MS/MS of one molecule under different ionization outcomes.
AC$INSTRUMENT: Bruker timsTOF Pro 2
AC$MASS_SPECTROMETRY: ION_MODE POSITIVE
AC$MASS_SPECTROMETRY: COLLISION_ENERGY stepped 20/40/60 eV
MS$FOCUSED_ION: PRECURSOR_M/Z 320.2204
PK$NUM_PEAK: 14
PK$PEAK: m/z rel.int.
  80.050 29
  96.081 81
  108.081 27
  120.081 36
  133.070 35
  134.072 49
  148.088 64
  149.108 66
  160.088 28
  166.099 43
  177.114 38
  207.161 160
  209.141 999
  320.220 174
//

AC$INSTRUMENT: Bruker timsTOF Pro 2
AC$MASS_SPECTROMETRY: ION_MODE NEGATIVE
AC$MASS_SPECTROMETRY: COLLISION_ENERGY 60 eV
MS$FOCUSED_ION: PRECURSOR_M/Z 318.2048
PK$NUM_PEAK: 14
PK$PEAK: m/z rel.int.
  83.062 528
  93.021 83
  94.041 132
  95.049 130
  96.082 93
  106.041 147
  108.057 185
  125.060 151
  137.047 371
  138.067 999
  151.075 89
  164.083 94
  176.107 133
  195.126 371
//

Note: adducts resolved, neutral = 319.2131 from 320.2204 as [M+H]+; 319.2121 from 318.2048 as [M-H]-.
{"formula": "C15H25N7O", "fragments": "from the [M-H]- precursor, 195.126 C9H15N4O-; 138.067 C6H8N3O-; 137.047 C5H5N4O-; 108.057 C5H6N3-; 106.041 C5H4N3-", "smiles": "COCc1n[nH]c(C2CCCCN2Cc2ncnn2C(C)C)n1", "name": "2-[3-(methoxymethyl)-1H-1,2,4-triazol-5-yl]-1-{[1-(propan-2-yl)-1H-1,2,4-triazol-5-yl]methyl}piperidine"}
